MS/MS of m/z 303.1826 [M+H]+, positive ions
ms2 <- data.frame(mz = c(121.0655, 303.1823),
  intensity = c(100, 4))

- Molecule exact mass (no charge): 302.1743
- What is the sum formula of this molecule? C16H22N4O2
- For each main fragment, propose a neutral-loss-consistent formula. 121.0655 C8H9O+
- Do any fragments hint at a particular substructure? 121.0655 = methoxybenzyl
- Structure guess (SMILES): COc1ccc(CN2CCCN(c3nnc(C)o3)CC2)cc1
- Instrument: Bruker timsTOF Pro 2
- Which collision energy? 20 eV
